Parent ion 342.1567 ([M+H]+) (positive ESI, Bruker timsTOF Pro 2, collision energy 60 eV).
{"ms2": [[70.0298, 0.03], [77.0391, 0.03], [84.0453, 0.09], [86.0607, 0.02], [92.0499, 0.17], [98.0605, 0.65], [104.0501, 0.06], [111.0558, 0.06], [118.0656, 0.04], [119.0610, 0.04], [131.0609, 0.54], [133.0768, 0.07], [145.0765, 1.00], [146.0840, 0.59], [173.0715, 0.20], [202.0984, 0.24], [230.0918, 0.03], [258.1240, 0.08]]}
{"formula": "C17H19N5O3", "smiles": "Cc1nnc(C2CN(C(=O)Cn3c(C)nc4ccccc43)CCO2)o1"}
